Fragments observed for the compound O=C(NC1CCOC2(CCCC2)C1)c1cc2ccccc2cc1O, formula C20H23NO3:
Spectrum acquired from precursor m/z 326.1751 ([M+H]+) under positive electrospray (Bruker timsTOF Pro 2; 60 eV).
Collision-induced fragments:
115.0545 100 C9H7+
171.0445 42 C11H7O2+
127.0549 14 C10H7+
143.0491 10 C10H7O+
77.0382 10 C6H5+
95.0853 10 C7H11+
93.0703 8 C7H9+
79.0541 8 C6H7+
67.0542 6 C5H7+
91.0541 6 C7H7+
145.0646 4 C10H9O+
117.0704 3 C9H9+
89.0383 2
Ion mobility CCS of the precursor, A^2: 179.7
